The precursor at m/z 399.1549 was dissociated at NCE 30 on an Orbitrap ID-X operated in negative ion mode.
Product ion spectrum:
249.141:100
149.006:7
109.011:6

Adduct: [M-H]-
Formula: C22H25FN2O2S
Fragments: 249.141 C14H18FN2O-; 149.006 C8H5OS-; 109.011 C6H5S-
Smiles: CC1(C(=O)NCc2cccc(F)c2)CCCN(C(=O)CSc2ccccc2)C1
Name: N-[(3-FLUOROPHENYL)METHYL]-3-METHYL-1-[2-(PHENYLSULFANYL)ACETYL]PIPERIDINE-3-CARBOXAMIDE
